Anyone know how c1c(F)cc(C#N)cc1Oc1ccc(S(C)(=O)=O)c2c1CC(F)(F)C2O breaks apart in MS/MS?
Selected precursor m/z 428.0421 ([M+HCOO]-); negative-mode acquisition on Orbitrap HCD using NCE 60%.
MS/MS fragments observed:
strong (>30%): 44.998 136.020 [C7H3FNO-]
medium (5-30%): 78.985 [CH3O2S-] 158.037 163.020 [C9H4FO2-] 263.038 282.036 [C16H6F2NO2-]
weak (<5%): 63.962 [O2S-] 235.044 347.005
